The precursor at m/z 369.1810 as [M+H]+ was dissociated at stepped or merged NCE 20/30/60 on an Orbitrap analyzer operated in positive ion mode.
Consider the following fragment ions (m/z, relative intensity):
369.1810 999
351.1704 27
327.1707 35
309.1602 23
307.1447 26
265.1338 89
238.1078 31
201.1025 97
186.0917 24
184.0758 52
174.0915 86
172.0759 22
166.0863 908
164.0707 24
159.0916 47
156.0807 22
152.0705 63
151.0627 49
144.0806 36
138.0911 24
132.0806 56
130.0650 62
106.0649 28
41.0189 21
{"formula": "C21H24N2O4", "smiles": "CC=C1CN2C3Cc4c([nH]c5ccccc45)C2(O)CC1C3(CO)C(=O)OC", "name": "19Z-16-epi-Voacarpine"}
